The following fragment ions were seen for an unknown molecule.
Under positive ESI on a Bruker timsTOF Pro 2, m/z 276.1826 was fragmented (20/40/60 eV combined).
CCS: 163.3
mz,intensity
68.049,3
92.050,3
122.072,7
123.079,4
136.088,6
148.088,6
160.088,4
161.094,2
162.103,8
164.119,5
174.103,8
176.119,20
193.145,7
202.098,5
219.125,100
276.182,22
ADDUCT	[M+H]+
FORMULA	C14H21N5O
RDBE	7
GROUPS	urea; piperidine
SMILES	c1(C2CC2)nc(C2CCCN(C(=O)NCC=C)C2)n[nH]1
NAME	3-(5-cyclopropyl-1H-1,2,4-triazol-3-yl)-N-(prop-2-en-1-yl)piperidine-1-carboxamide
